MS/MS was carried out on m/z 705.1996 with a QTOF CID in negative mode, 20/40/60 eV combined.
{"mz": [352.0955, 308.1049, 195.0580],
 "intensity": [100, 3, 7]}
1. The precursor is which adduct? [2M-H]-
2. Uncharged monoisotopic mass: 353.1030
3. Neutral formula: C17H20ClNO5
4. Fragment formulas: 352.0955 C17H19ClNO5-, 195.0580 C11H12ClO-
5. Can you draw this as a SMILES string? O=C(O)C1CN(C(=O)C2(c3cccc(Cl)c3)CCOCC2)CCO1
